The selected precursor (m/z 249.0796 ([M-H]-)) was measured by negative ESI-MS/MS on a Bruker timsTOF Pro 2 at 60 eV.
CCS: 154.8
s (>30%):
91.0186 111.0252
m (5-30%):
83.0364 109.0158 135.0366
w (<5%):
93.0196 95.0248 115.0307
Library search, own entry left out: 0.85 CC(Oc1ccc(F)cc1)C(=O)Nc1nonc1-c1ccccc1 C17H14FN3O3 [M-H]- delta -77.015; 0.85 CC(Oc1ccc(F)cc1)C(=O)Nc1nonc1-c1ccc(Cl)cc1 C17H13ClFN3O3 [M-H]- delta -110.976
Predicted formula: C11H11FN4O2
Which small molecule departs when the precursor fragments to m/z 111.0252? C5H6N4O
RDB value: 8
In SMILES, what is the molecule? CC(Oc1cccc(F)c1)C(=O)Nc1nnc[nH]1
Common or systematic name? 2-(3-fluorophenoxy)-N-(4H-1,2,4-triazol-3-yl)propanamide
